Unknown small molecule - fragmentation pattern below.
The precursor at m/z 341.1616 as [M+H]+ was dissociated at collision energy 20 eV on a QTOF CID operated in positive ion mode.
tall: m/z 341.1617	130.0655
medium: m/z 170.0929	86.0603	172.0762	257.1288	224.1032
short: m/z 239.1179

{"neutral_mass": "340.1535", "precursor_ion": "C18H21N4O3+", "fragments": "170.0929 C7H12N3O2+; 130.0655 C9H8N+; 86.0603 C4H8NO+", "formula": "C18H20N4O3", "rdbe": "11", "groups": "amide, alcohol, benzene ring, indole, pyrrolidine", "smiles": "c1ccc2c(c1)ccn2CCC(=O)N1CC(O)CC1c1nc(C)no1"}
